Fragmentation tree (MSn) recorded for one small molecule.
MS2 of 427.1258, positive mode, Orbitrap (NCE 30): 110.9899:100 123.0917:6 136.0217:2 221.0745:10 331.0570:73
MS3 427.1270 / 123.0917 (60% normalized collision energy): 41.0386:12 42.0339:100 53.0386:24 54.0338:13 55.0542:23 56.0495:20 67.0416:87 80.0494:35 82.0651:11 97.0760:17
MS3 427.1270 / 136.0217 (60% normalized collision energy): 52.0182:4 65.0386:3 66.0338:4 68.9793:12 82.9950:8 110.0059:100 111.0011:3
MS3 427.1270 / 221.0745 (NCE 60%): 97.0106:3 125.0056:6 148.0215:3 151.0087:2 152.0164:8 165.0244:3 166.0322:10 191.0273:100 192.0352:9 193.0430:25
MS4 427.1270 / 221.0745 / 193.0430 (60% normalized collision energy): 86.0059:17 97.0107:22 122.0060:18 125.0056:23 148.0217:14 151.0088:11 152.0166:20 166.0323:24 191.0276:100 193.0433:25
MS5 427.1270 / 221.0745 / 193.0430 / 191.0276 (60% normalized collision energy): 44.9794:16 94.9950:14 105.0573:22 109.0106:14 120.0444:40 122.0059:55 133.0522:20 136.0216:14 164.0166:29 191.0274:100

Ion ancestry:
C21H23N4O2S2+, minus C14H12N2O2S2 gives C7H11N2+
C21H23N4O2S2+, minus C14H17N3O2S gives C7H6NS+
C21H23N4O2S2+, minus C10H10N2OS gives C11H13N2OS+, minus C2H4 gives C9H9N2OS+, minus H2 gives C9H7N2OS+
How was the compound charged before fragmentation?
[M+H]+
Molecular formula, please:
C21H22N4O2S2
Structure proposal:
CCOc1cccc2sc(N(CCn3nc(C)cc3C)C(=O)c3cccs3)nc12
